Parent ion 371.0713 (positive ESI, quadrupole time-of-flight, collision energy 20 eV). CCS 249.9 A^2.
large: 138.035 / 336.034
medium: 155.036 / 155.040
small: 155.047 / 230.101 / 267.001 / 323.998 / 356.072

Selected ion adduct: [M+NH4]+. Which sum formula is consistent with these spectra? C15H12FNO6S. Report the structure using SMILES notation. COC(=O)c1cccc(S(=O)(=O)Nc2ccc(F)c(C(=O)O)c2)c1.
